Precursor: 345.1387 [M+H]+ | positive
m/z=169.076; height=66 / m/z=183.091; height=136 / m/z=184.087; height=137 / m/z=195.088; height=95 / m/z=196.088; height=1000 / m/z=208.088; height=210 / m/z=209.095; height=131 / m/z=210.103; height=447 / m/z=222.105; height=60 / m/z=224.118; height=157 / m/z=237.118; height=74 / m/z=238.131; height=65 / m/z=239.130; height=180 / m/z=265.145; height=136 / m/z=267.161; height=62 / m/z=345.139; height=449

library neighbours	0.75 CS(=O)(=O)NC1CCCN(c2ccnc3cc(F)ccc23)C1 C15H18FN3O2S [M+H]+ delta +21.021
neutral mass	344.1307
candidate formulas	C15H14F2N8 (+1.4 ppm), C17H20N4O2S (+2.1 ppm), C10H17FN10OS (+6.6 ppm), C11H25ClN4O4S (+8.5 ppm), C17H25FO2S2 (+9.9 ppm); 74 CHNOPSFCl formulas within 10 ppm
formula	C17H20N4O2S
fragments	210.103 C13H12N3+; 208.088 C13H10N3+; 196.088 C12H10N3+
rdbe	10
smiles	Cc1cccc2c(N3CCCN(S(C)(=O)=O)CC3)c(C#N)cnc12
instrument	Bruker timsTOF Pro 2
collision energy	40 eV
ccs	173.1
